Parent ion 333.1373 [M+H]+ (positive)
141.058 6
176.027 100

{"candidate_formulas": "C15H22ClFN2O3 (-0.8 ppm), C18H21ClN2O2 (+2.6 ppm), C14H27Cl2FO3 (-6.3 ppm); 67 CHNOPSFCl formulas within 10 ppm", "formula": "C18H21ClN2O2", "groups": "carboxylic acid; tertiary amine; benzene ring; pyridine; aryl chloride", "smiles": "O=C(O)CC1CCCN(Cc2ccc(Cl)c3cccnc23)CC1", "instrument": "Bruker timsTOF Pro 2", "collision_energy": "40 eV", "ccs": "174.7"}
